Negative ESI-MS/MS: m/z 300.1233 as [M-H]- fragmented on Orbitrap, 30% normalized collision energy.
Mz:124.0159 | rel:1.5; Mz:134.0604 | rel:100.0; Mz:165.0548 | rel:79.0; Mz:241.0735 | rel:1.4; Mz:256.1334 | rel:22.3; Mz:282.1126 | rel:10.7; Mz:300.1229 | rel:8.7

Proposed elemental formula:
C17H19NO4
What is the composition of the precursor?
C17H18NO4-
Identify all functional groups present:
carboxylic acid; amide; ketone; benzene ring
Name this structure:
3-[(3-acetylphenyl)carbamoyl]bicyclo[2.2.1]heptane-2-carboxylic acid
Connectivity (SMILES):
CC(=O)c1cccc(NC(=O)C2C3CCC(C3)C2C(=O)O)c1
